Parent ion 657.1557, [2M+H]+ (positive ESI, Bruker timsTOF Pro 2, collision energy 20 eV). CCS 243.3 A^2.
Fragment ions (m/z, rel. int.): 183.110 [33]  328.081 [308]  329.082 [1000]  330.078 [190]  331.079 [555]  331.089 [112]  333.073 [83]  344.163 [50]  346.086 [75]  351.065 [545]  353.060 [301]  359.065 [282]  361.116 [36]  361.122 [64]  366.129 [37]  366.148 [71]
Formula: C15H18Cl2N2O2
Groups: amide; lactam; benzene ring; aryl chloride
Smiles: CC(C)(CNC(=O)C1CNC(=O)C1)c1c(Cl)cccc1Cl
